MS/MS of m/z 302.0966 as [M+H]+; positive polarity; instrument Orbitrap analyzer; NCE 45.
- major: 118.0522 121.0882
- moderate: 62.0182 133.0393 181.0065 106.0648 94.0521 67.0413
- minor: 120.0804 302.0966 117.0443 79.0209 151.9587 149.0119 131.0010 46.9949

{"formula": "C15H15N3O2S", "smiles": "Cc1ccc(C)c(NS(=O)(=O)c2c[nH]c3ncccc23)c1"}
